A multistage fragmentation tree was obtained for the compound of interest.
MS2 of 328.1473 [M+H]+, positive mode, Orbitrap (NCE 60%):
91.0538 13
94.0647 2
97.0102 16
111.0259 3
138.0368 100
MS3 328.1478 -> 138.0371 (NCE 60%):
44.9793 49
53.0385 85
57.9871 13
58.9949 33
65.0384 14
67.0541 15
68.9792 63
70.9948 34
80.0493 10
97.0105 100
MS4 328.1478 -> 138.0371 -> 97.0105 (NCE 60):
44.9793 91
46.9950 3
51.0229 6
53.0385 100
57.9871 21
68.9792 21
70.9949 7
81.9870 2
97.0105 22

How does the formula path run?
C18H22N3OS+ -(C11H14N2O)-> C7H8NS+ -(C2H3N)-> C5H5S+
What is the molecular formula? C18H21N3OS
Tentative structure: c1(CN2CCN(Cc3ccccc3)C(=O)C2)nc2c(s1)CCC2
